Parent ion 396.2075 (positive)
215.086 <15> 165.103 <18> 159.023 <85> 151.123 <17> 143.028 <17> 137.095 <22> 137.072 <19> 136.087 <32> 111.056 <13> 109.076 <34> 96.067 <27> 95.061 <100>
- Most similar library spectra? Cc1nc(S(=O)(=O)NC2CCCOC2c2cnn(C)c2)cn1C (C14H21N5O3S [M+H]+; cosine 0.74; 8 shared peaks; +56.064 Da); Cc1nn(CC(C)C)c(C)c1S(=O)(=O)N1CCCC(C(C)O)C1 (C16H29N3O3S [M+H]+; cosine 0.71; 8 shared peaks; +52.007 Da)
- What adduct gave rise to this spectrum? [M+H]+
- Possible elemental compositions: C18H29N5O3S (+2.8 ppm), C16H26FN9S (-3.5 ppm), C22H31ClFNO2 (-6.4 ppm); 62 CHNOPSFCl formulas within 10 ppm
- Chemical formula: C18H29N5O3S
- Structural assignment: Cc1nn(CC(C)C)c(C)c1S(=O)(=O)NC1CCCOC1c1cnn(C)c1
- Instrument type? Bruker timsTOF Pro 2
- Which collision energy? 60 eV
- Collision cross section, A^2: 195.8
